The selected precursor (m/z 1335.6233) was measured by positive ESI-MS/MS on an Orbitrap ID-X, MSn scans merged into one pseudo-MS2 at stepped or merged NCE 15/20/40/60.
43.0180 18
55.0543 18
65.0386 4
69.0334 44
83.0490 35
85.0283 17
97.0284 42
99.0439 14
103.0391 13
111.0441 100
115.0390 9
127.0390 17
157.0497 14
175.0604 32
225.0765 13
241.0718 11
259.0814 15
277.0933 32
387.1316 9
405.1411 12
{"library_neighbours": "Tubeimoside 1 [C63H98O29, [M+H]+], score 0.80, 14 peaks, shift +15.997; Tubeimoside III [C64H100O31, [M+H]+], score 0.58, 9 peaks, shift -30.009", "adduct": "[M+H]+", "formula": "C63H98O30", "precursor_ion": "C63H99O30+", "rdbe": "15", "class": "Triterpenoids", "smiles": "CC1OC2OC3C(OCC(O)C3O)OC(=O)C34CCC(C)(C)CC3C3=CCC5C6(C)CC(O)C(OC7OC(CO)C(O)C(O)C7OC7OCC(OC(=O)CC(C)(O)CC(=O)OC1C(OC1OCC(O)C(O)C1O)C2O)C(O)C7O)C(C)(CO)C6CCC5(C)C3(C)CC4O", "name": "Tubeimoside II"}
